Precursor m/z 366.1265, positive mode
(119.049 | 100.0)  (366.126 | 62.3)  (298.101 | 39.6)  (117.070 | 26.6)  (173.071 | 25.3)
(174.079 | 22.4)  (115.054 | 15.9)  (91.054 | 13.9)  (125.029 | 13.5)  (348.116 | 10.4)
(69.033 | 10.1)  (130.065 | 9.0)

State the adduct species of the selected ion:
[M+H]+
Elemental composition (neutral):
C20H19N3O2S
Determine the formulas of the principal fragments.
298.101 C16H16N3OS+, 174.079 C10H10N2O+, 173.071 C10H9N2O+
What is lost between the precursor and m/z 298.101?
C4H4O
Q: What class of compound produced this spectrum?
Benzenoids > Benzene and substituted derivatives > Anilides
Enter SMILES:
Cc1ccccc1-c1nnc(CSc2ccc(NC(=O)C3CC3)cc2)o1
Proper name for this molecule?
N-[4-({[5-(2-METHYLPHENYL)-1,3,4-OXADIAZOL-2-YL]METHYL}SULFANYL)PHENYL]CYCLOPROPANECARBOXAMIDE
Which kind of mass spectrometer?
Orbitrap ID-X
CE:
merged NCE 20/30/60
